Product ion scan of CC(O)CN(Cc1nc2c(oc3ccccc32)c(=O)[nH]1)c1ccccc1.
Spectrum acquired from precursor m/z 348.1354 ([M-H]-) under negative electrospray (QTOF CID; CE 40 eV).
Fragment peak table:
dominant [above 30% of base peak]: m/z 198.0437 [C11H6N2O2-]
intermediate [5-30%]: m/z 156.0335 [C9H4N2O-],184.0276 [C10H4N2O2-],212.0470 [C11H6N3O2-],288.0784 [C17H10N3O2-],289.0866,304.1100 [C18H14N3O2-],348.1369 [C20H18N3O3-]
minor [below 5%]: m/z 185.0361 [C10H5N2O2-],330.1246 [C20H16N3O2-]
Collision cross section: 185.4
